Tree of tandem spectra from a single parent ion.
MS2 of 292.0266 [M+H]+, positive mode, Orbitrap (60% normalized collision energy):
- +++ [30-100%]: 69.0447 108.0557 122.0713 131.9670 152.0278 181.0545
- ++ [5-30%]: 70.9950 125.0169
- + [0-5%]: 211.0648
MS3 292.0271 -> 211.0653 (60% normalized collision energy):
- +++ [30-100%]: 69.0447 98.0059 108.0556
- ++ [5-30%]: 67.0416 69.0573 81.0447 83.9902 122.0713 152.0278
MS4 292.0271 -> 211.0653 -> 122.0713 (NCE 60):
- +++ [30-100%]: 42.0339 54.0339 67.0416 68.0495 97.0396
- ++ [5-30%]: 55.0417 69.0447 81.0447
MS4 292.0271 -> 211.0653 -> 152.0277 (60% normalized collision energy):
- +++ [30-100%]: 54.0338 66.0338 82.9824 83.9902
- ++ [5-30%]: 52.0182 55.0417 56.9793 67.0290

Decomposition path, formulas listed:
C8H11ClN5O3S+ -(ClNO2)-> C8H11N4OS+ -(C2H5NO)-> C6H6N3S+
Question: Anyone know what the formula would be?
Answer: C8H10ClN5O3S
Question: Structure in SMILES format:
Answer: CN1COCN(Cc2cnc(Cl)s2)C1=N[N+](=O)[O-]
Question: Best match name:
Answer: Thiamethoxam
